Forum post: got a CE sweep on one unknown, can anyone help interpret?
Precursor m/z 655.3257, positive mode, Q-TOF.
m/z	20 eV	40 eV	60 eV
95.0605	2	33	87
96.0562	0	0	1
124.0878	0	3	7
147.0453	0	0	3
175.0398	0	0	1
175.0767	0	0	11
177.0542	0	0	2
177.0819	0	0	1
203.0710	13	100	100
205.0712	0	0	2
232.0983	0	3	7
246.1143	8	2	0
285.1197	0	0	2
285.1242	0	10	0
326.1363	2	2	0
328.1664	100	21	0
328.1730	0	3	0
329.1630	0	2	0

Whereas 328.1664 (C18H22N3O3+) is the most intense fragment under gentle conditions, 203.0710 (C12H11O3+) prevails under harsh ones.
Adduct: [2M+H]+
Fragments: 328.1664 C18H22N3O3+, 203.0710 C12H11O3+, 175.0767 C11H11O2+, 95.0605 C5H7N2+
Formula: C18H21N3O3
Smiles: n1cc(CN(C)C(=O)C2=Cc3cc(OCC)ccc3OC2)cn1C
